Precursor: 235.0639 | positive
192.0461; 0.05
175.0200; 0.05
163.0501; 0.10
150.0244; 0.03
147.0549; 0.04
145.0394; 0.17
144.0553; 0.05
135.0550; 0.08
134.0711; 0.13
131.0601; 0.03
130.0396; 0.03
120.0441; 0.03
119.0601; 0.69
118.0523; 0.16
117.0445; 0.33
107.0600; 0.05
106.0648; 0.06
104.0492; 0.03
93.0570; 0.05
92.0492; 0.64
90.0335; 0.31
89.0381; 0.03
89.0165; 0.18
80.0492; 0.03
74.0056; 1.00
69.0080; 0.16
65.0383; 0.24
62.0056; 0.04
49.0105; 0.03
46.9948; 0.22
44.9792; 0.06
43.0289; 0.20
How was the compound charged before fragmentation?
[M+H]+
Exact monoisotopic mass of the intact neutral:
234.0575
What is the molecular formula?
C10H10N4OS
Assign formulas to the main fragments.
192.0461 C8H8N4S+, 175.0200 C8H5N3S+, 144.0553 C8H6N3+, 93.0570 C6H7N+, 92.0492 C6H6N+, 90.0335 C6H4N+, 46.9948 CH3S+, 44.9792 CHS+
Top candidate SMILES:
CSc1nc(=O)c(-c2ccccc2N)n[nH]1
Instrument:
Orbitrap ID-X
Which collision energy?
60% (normalized)
